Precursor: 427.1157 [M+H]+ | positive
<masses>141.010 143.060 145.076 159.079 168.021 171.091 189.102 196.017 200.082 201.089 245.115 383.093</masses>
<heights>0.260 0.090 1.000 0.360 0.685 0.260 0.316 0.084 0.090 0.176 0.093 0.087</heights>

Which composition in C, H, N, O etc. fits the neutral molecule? C21H19ClN4O4
What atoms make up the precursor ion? C21H20ClN4O4+
Which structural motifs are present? lactam; aniline nitrogen; benzene ring; morpholine; aryl chloride
Give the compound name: 6-CHLORO-4-({3-[4-(MORPHOLIN-4-YL)PHENYL]-1,2,4-OXADIAZOL-5-YL}METHYL)-3,4-DIHYDRO-2H-1,4-BENZOXAZIN-3-ONE
Please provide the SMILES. O=C1COc2ccc(Cl)cc2N1Cc1nc(-c2ccc(N3CCOCC3)cc2)no1
Instrument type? Orbitrap ID-X
Collision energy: NCE 60
